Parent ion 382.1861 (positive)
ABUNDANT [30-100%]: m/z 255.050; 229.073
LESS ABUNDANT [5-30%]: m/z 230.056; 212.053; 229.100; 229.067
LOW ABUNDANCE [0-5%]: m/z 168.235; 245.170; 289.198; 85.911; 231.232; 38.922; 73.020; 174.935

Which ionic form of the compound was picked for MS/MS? [M+Na]+. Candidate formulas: C13H28F3N5OS (+0.6 ppm), C18H25N5O3 (+3.2 ppm), C15H29ClF3N3O (+4.9 ppm), C23H25N3O (-8.0 ppm); 40 CHNOPSFCl formulas within 10 ppm. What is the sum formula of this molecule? C18H25N5O3. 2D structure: O=C(NC(=O)Cn1nc(C)c(C)c(C#N)c1=O)NC1CCCC(C)C1C. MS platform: Bruker timsTOF Pro 2. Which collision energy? 40 eV. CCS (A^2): 198.7.
